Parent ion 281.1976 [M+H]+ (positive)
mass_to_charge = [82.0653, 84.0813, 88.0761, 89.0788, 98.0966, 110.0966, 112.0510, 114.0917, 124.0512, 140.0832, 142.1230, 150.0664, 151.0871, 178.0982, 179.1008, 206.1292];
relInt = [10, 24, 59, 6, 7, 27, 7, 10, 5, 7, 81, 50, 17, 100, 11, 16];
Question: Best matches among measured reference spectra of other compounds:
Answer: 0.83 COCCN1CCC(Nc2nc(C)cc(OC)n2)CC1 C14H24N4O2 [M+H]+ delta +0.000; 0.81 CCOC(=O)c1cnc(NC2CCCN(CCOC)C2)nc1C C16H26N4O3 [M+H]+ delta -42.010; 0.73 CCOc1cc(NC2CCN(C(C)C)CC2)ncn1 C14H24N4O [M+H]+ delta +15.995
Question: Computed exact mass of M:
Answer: 280.1899
Question: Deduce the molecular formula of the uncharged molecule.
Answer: C14H24N4O2
Question: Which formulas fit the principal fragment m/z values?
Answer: 178.0982 C9H12N3O+, 142.1230 C8H16NO+, 88.0761 C4H10NO+
Question: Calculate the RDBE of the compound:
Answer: 5
Question: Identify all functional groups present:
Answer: methoxy, tertiary amine, piperidine, pyrimidine
Question: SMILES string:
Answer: CCOc1cc(NC2CCN(CCOC)CC2)ncn1
Question: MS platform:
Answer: Bruker timsTOF Pro 2
Question: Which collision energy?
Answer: 40 eV
Question: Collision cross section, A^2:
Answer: 166.3
